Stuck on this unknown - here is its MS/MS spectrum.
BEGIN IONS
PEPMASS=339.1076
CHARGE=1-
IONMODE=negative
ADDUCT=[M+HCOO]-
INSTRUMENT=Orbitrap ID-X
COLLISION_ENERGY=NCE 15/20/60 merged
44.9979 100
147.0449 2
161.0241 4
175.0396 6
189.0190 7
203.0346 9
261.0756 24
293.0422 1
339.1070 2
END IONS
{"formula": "C15H18O6", "smiles": "COc1cc2oc(=O)ccc2cc1C(O)C(O)C(C)(C)O", "name": "Angelitriol", "main_family": "Apiaceae"}
